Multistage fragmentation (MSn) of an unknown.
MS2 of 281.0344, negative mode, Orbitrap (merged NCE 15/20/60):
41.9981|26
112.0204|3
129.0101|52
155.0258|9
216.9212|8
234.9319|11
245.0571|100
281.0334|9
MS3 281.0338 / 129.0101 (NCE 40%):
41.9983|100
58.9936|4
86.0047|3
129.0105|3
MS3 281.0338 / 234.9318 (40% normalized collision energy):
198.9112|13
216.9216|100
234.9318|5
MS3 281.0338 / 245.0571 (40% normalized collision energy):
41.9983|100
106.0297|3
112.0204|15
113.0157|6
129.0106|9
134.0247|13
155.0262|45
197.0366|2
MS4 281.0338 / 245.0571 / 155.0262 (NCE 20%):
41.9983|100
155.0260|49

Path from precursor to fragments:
C9H11ClFN2O5-, minus C5H9ClO3 gives C4H2FN2O2-
C9H11ClFN2O5-, minus ClH gives C9H10FN2O5-, minus C3H6O3 gives C6H4FN2O2-
Q: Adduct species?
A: [M+Cl]-
Q: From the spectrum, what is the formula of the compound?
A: C9H11FN2O5
Q: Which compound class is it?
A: Pyrimidine 2-deoxyribonucleosides
Q: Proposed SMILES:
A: O=c1[nH]c(=O)n(C2CC(O)C(CO)O2)cc1F
Q: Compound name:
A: floxuridine
